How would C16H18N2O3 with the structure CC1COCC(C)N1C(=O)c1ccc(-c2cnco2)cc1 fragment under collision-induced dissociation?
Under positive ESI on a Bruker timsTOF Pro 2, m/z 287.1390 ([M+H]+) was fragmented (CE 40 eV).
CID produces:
89.0387   370; 116.0500   197; 117.0341   72; 144.0448   241; 172.0398   1000
Collision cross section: 168.0
